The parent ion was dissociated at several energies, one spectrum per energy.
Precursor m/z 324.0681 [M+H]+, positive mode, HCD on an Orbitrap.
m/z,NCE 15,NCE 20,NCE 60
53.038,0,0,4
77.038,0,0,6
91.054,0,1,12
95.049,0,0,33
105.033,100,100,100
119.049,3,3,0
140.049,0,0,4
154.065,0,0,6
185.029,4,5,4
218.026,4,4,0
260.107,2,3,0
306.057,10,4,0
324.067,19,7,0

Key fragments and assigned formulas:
306.057 C18H12NO2S+; 105.033 C7H5O+; 91.054 C7H7+
Predicted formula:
C18H13NO3S
In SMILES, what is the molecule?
O=C(CN1c2cccc3cccc(c23)S1(=O)=O)c1ccccc1
